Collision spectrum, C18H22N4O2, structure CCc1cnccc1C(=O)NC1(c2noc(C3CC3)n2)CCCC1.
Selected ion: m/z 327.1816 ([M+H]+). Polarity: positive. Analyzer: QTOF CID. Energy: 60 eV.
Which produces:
189.139 165 C12H17N2+
172.112 138
151.087 103 C8H11N2O+
144.082 85
134.061 545 C8H8NO+
106.066 999 C7H8N+
93.058 194 C6H7N+
CCS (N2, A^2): 188.2
